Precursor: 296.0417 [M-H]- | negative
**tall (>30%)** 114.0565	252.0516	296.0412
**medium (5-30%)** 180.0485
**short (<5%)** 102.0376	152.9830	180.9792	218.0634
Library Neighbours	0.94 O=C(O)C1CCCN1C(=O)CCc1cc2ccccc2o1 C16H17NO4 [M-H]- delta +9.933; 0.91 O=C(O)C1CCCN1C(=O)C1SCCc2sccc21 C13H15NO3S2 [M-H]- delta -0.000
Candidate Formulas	C8H8ClN9O2 (+0.1 ppm), C13H15NO3S2 (-1.2 ppm), C9H11N7OS2 (+7.8 ppm), C8H13ClFN5O2S (+9.2 ppm); 49 CHNOPSFCl formulas within 10 ppm
Formula	C13H15NO3S2
Rdbe	7
Smiles	O=C(O)CN(C(=O)C1SCCc2sccc21)C1CC1
Instrument	Bruker timsTOF Pro 2
Collision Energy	20 eV
Ccs	167.1
